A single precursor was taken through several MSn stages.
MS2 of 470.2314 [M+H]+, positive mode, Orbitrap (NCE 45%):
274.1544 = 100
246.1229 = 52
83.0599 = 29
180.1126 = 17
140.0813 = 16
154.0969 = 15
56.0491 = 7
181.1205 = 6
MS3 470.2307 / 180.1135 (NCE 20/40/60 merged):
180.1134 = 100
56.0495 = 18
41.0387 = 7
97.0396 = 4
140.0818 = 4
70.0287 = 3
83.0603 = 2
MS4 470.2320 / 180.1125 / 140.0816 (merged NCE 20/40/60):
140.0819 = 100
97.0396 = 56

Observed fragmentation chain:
C25H33ClN5O2+, minus C16H19ClN2O gives C9H14N3O+, minus C3H4 gives C6H10N3O+
Formula: C25H32ClN5O2
Annotation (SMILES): CCc1nn(CCCN2CCN(c3cccc(Cl)c3)CC2)c(=O)n1CCOc1ccccc1
Identity: nefazodone
